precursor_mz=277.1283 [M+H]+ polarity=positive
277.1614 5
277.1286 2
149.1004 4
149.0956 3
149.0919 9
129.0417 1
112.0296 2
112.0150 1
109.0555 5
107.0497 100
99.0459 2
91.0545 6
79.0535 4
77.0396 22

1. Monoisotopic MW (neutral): 276.1222
2. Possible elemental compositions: C8H16F4N4O2 (+0.3 ppm), C8H17ClN8O (-1.3 ppm), C11H18F2N4S (-3.6 ppm), C13H16N4O3 (-4.4 ppm), C10H19F3O5 (+9.3 ppm); 18 CHNOPSFCl formulas within 10 ppm
3. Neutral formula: C13H16N4O3
4. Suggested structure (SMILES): c1cccc(CNC(=O)c2nc(=O)[nH][nH]2)c1OC(C)C
5. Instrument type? Bruker timsTOF Pro 2
6. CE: stepped 20/40/60 eV
7. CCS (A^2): 163.6
